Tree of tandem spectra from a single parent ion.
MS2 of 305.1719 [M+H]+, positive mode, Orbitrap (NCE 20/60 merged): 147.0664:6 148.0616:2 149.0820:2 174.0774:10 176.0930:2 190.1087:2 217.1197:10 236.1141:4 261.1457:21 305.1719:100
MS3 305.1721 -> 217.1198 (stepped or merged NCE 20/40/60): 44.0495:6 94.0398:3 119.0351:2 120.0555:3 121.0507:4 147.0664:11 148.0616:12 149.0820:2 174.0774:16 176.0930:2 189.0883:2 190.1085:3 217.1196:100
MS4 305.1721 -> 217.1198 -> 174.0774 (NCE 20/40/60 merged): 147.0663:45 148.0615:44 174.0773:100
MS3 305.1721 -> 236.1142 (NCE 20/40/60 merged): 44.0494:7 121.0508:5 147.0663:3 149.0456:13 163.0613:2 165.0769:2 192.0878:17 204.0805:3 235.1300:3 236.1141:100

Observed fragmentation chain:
C14H21N6O2+ -(C4H8O2)-> C10H13N6+ -(C2H5N)-> C8H8N5+
Identify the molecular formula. C14H20N6O2
Which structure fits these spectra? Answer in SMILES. Cn1ncc2c(N3CCOCC3)nc(N3CCOCC3)nc21
